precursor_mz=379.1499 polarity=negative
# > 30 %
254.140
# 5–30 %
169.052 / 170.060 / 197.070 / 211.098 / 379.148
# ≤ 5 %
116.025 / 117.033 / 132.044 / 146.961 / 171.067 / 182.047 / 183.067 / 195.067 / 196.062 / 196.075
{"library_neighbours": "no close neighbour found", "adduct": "[M-H]-", "formula": "C17H19F3N6O", "name": "Upadacitinib", "smiles": "n12c(C3CN(C(=O)NCC(F)(F)F)CC3CC)cnc1cnc1[nH]ccc12", "instrument": "Orbitrap ID-X, MSn scans merged into one pseudo-MS2", "collision_energy": "merged NCE 20/30/40/60"}
